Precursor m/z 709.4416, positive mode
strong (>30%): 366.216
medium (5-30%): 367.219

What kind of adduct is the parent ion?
[2M+Na]+
Which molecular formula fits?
C20H29N3O2
MS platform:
Bruker timsTOF Pro 2
Collision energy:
20/40/60 eV combined
Collision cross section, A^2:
267.2
